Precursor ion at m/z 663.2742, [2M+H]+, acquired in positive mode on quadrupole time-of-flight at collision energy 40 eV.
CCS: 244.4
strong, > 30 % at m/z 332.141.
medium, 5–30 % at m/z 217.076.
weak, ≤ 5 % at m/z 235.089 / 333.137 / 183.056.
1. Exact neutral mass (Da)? 331.1332
2. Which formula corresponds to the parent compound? C17H18FN3O3
3. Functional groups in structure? carboxylic acid; amide; benzene ring; pyrazole; aryl fluoride
4. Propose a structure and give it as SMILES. Cc1cc(C)n(-c2ccc(C(=O)N(CC(=O)O)C3CC3)cc2F)n1
